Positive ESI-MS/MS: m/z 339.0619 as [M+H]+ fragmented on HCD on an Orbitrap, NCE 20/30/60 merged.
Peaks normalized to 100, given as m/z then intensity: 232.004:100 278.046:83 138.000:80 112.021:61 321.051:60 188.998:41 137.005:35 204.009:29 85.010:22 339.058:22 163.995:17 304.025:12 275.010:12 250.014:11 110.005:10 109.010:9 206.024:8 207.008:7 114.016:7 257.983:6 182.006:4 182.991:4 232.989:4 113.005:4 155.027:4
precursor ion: C12H14F3N2O4S+
fragments: 278.046 C11H11F3NO2S+, 232.004 C9H5F3NOS+, 138.000 C6H4NOS+
formula: C12H13F3N2O4S
groups: ester, alcohol, urea, thiophene, trifluoromethyl
smiles: CCOC(=O)C1C(c2cccs2)NC(=O)NC1(O)C(F)(F)F
